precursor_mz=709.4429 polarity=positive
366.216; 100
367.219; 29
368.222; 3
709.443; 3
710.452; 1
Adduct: [2M+Na]+
Formula: C20H29N3O2
Fragments: 366.216 C20H29N3NaO2+
Instrument: Bruker timsTOF Pro 2
Collision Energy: 20/40/60 eV combined
Ccs: 272.3
